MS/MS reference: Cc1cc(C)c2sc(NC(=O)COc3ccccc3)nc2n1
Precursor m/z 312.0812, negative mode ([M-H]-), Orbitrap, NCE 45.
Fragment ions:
S 30-100%	93.0339 [C6H5O-], 178.0435
M 5-30%	163.0332 [C8H7N2S-], 177.0353
